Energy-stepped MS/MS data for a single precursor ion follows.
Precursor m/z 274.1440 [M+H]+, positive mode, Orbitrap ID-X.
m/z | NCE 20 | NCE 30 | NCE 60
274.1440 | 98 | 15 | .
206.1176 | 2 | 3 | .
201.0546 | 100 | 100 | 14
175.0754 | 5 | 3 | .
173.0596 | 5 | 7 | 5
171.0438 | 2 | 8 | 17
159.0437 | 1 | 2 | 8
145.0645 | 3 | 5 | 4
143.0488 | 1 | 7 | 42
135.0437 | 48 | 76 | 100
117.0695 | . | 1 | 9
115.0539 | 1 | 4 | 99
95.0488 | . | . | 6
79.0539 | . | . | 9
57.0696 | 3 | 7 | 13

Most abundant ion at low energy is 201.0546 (C12H9O3+); at high energy it is 135.0437 (C8H7O2+).
FORMULA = C16H19NO3
NP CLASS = Shikimates and Phenylpropanoids > Phenylpropanoids (C6-C3)
SMILES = CC(C)CNC(=O)C=CC=Cc1ccc2c(c1)OCO2
NAME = Piperlonguminine
